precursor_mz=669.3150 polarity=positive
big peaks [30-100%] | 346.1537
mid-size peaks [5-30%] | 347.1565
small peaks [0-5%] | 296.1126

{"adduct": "[2M+Na]+", "neutral_mass": "323.1634", "formula": "C19H21N3O2", "instrument": "Bruker timsTOF Pro 2", "collision_energy": "stepped 20/40/60 eV", "ccs": "262.3"}
